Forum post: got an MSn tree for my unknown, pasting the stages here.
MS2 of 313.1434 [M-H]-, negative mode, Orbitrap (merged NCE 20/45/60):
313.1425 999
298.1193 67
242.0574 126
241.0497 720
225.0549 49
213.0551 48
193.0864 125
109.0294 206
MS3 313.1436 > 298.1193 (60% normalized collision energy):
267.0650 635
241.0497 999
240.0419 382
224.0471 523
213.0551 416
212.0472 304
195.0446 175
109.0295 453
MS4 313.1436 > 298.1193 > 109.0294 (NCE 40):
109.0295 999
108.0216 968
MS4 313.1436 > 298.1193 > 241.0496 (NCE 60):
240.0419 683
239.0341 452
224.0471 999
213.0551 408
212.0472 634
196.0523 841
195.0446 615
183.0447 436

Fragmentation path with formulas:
C19H21O4- -(CH3)-> C18H18O4- -(C12H13O2)-> C6H5O2-
C19H21O4- -(CH3)-> C18H18O4- -(C4H9)-> C14H9O4-
Proposed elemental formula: C19H22O4
What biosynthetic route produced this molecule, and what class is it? Shikimates and Phenylpropanoids / Lignans
SMILES: COc1cc2c(cc1O)C(c1ccc(O)c(O)c1)C(C)C(C)C2
Any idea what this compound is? (+)-(7'S,8S,8'S)-3',4,4'-trihydroxy-5-methoxy-2,7'-cyclolignan
